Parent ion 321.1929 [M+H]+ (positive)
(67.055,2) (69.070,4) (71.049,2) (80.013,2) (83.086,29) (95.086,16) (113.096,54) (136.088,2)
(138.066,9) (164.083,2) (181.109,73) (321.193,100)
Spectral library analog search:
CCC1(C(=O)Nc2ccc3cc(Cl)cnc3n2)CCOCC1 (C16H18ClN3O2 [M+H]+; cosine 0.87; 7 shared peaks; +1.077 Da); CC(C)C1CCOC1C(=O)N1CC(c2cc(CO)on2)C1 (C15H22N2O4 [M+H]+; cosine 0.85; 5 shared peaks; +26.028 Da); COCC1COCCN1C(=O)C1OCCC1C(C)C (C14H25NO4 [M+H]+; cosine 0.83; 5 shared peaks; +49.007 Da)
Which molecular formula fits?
C16H24N4O3
Best-matching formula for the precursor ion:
C16H25N4O3+
Exercise: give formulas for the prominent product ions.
181.109 C8H13N4O+, 138.066 C6H8N3O+, 113.096 C7H13O+, 95.086 C7H11+, 83.086 C6H11+
rdbe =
7
Identify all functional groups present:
amide; piperazine
Structural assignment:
O=c1ccc(N2CCN(C(=O)C3OCCC3C(C)C)CC2)n[nH]1
Which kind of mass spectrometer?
Bruker timsTOF Pro 2
Which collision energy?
20/40/60 eV combined
CCS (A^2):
172.9
